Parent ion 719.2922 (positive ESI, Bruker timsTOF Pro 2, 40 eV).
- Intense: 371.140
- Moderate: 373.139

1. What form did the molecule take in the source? [2M+Na]+
2. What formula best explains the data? C18H24N2O3S
